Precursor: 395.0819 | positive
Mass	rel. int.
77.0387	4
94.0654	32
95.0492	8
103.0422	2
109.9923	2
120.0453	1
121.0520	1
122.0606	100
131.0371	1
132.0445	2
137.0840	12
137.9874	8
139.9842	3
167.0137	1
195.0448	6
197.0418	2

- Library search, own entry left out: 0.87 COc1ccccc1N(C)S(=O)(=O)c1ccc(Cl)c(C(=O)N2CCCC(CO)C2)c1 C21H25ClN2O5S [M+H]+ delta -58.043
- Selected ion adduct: [M+H]+
- Formulas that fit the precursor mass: C14H9F3N8O3 (-0.9 ppm), C27H10N2O2 (+1.0 ppm), C18H19ClN2O4S (-2.0 ppm), C13H22ClF2O7P (-3.4 ppm); 213 CHNOPSFCl formulas within 10 ppm
- Which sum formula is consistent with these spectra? C18H19ClN2O4S
- Inferred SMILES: COc1ccccc1N(C)S(=O)(=O)c1ccc(Cl)c(C(=O)N2CCC2)c1
- Which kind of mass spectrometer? Bruker timsTOF Pro 2
- Collision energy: 60 eV
- Collision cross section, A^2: 183.6
